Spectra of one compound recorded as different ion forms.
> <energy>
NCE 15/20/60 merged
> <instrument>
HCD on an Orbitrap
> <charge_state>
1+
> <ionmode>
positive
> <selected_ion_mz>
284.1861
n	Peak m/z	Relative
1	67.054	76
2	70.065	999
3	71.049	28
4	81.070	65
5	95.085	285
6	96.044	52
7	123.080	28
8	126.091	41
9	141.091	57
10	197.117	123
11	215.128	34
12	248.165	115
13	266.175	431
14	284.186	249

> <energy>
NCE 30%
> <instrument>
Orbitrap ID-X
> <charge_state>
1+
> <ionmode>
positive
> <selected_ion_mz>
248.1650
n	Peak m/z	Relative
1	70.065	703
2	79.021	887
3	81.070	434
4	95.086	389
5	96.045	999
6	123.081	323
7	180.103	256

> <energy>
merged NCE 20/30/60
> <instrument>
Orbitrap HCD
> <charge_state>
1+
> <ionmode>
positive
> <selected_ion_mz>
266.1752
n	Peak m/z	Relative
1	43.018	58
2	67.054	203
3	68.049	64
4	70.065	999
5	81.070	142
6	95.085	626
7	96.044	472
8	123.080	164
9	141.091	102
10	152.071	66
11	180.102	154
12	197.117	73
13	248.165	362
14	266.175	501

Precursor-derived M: 283.1788 from 284.1861 as [M+H]+; 283.1789 from 248.1650 as [M+H-2H2O]+; 283.1785 from 266.1752 as [M+H-H2O]+.
Q: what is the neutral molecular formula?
C15H25NO4
Identify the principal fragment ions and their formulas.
from the [M+H-2H2O]+ precursor, 123.081 C8H11O+, 96.045 C5H6NO+, 95.086 C7H11+, 81.070 C6H9+, 70.065 C4H8N+
Structure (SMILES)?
CC(C(=O)CCCCC(O)C(C)O)C(=O)N1C=CCC1
